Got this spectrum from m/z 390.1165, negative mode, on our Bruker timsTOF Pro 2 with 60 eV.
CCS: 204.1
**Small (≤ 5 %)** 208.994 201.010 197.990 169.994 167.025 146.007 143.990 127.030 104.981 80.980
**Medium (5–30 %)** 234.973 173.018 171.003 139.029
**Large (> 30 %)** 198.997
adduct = [M-H]-
precursor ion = C18H21ClN5OS-
formula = C18H22ClN5OS
groups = secondary amine, tertiary amine, urea, pyridine, piperazine, pyrrolidine, thiophene
smiles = O=C(Nc1ccc(-c2ccc(Cl)s2)nc1)N1CCN(C2CCNC2)CC1
